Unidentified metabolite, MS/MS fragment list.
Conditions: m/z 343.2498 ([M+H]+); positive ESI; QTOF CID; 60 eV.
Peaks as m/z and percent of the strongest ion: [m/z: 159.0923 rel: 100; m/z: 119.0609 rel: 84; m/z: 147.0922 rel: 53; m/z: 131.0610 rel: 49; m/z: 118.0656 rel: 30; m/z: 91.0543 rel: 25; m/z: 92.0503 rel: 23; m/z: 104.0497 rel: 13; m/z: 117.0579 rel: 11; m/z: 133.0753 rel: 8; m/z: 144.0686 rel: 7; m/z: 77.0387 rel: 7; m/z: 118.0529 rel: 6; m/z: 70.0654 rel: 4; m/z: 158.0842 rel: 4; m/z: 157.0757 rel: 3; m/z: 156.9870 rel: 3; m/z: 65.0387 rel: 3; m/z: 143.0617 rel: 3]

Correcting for [M+H]+, the parent compound comes out at 343.2498 - 1.0073 = 342.2425 Da.
Mass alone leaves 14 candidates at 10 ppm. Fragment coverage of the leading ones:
C20H30N4O +1.6 ppm, 96%
C17H31FN4O2 -1.7 ppm, 17%
C18H35N2O2P -3.2 ppm, 17%
C13H27FN10 +6.1 ppm, 63%
Fragments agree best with C20H30N4O, which has 8 rings plus double bonds and a +1.6 ppm error.
MS2 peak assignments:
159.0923 C10H11N2+, loss of C10H20N2O
147.0922 C9H11N2+, loss of C11H20N2O
144.0686 C9H8N2+, loss of C11H23N2O
133.0753 C8H9N2+, loss of C12H22N2O
131.0610 C8H7N2+, loss of C12H24N2O
119.0609 C7H7N2+, loss of C13H24N2O
92.0503 C6H6N+, loss of C14H25N3O
Explained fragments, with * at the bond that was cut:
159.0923 *Cc1nc2ccccc2n1CC
147.0922 *c1nc2ccccc2n1CC
144.0686 *c1nc2ccccc2n1CC
119.0609 *c1nc2ccccc2n1*
The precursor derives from 1-(4-{[(1-ethyl-1H-1,3-benzodiazol-2-yl)methyl]amino}piperidin-1-yl)-2,2-dimethylpropan-1-one (C20H30N4O), SMILES c12ccccc1n(CC)c(CNC1CCN(C(=O)C(C)(C)C)CC1)n2.
